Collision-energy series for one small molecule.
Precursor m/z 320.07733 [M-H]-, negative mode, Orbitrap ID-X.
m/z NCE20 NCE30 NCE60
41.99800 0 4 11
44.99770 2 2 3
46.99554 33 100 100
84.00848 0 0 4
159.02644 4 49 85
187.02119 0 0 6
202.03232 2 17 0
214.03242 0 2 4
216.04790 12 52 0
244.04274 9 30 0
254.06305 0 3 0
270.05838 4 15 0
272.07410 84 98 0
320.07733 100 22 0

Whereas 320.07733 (C16H18NO2S2-) is the most intense fragment under gentle conditions, 46.99554 (CH3S-) prevails under harsh ones.
Q: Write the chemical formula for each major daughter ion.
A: 272.07410 C15H14NO2S-; 244.04274 C13H10NO2S-; 216.04790 C12H10NOS-; 202.03232 C11H8NOS-; 159.02644 C10H7S-; 46.99554 CH3S-; 41.99800 CNO-
Q: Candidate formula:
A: C16H19NO2S2
Q: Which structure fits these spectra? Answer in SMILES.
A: CSCCC(O)CNC(=O)c1ccc(-c2ccsc2)cc1
